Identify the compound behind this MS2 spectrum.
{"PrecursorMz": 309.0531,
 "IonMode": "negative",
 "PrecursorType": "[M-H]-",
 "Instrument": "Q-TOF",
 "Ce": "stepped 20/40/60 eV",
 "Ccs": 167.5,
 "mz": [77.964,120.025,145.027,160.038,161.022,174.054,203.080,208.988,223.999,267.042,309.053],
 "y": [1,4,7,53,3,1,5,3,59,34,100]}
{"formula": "C11H13F3N2O3S", "smiles": "O=S(=O)(NCCNC(C)=O)c1cccc(C(F)(F)F)c1"}
